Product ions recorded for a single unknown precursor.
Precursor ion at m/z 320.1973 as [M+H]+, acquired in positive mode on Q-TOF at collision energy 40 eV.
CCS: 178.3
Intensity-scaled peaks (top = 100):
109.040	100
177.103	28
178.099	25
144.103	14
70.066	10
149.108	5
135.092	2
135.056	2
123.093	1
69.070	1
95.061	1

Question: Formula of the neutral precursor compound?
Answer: C17H25N3O3
Question: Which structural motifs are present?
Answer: ester; amide; pyrrolidine; pyrazole
Question: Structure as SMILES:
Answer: O=C(c1cc(C)n(C(C)C2CC2)n1)N1CCCC1C(=O)OCC
